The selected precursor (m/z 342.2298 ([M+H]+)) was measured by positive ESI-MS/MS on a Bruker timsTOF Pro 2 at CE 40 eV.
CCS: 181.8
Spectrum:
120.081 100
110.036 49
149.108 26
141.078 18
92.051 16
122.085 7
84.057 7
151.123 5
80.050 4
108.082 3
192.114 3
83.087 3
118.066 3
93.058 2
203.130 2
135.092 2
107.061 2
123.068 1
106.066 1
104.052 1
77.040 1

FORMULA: C19H27N5O
NAME: 3-(1-cyclohexyl-1H-pyrazol-5-yl)-1-methyl-1-[1-(pyridin-4-yl)propyl]urea
SMILES: CCC(c1ccncc1)N(C)C(=O)Nc1ccnn1C1CCCCC1
